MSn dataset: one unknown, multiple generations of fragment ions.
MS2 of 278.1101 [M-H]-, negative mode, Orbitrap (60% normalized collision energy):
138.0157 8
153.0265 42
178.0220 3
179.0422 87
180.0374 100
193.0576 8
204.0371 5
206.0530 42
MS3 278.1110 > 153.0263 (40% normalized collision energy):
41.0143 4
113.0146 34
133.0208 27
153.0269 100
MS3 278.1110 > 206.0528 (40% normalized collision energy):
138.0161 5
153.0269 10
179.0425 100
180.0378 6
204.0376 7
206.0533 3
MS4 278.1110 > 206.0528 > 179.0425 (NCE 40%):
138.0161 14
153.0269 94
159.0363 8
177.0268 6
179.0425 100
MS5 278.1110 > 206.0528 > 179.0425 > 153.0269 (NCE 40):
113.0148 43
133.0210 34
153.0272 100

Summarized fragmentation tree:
C14H14F2N3O- -(C4H8O)-> C10H6F2N3- -(CHN)-> C9H5F2N2- -(C2H2)-> C7H3F2N2-
Question: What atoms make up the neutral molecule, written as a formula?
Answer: C14H15F2N3O
Question: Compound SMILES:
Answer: OC1CCC(Nc2cnc3cc(F)c(F)cc3n2)CC1
Question: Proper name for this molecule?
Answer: (1r,4r)-4-[(6,7-difluoroquinoxalin-2-yl)amino]cyclohexan-1-ol
